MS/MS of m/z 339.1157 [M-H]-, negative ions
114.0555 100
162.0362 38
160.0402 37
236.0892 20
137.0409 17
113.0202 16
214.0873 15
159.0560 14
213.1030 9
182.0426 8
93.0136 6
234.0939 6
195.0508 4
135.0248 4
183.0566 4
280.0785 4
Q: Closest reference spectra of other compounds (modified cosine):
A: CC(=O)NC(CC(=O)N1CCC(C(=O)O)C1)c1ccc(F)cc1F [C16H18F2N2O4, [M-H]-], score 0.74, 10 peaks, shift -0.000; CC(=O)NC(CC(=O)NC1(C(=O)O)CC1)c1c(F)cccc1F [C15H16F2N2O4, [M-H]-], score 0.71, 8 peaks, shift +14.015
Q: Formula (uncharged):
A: C16H18F2N2O4
Q: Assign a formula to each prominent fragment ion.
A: 236.0892 C13H12F2NO-; 234.0939 C13H13FNO2-; 195.0508 C10H7F2NO-; 182.0426 C9H6F2NO-; 162.0362 C9H5FNO-; 114.0555 C5H8NO2-; 113.0202 C6H3F2-; 93.0136 C6H2F-
Q: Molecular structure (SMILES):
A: CC(=O)NC(CC(=O)N1CCC(C(=O)O)C1)c1c(F)cccc1F
Q: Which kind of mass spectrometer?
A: Bruker timsTOF Pro 2
Q: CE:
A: 40 eV
Q: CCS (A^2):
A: 175.8
